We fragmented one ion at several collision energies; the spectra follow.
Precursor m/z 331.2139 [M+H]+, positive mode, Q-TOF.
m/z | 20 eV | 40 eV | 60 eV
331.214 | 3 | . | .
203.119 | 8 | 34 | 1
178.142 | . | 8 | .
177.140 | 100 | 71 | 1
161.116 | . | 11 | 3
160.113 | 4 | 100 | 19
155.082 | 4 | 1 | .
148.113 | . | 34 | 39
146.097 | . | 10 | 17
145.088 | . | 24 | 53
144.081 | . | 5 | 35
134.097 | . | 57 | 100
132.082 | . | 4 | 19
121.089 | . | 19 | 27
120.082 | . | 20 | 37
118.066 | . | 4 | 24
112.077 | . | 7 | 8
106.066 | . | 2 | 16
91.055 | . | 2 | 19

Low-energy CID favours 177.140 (C11H17N2+), whereas high-energy CID favours 134.097 (C9H12N+).
Q: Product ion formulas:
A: 203.119 C12H15N2O+, 177.140 C11H17N2+, 160.113 C11H14N+, 148.113 C10H14N+, 146.097 C10H12N+, 145.088 C10H11N+, 144.081 C10H10N+, 134.097 C9H12N+
Q: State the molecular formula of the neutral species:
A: C18H26N4O2
Q: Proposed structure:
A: CC1CN(C)c2ccccc2CN1C(=O)NCCNC(=O)C1CC1
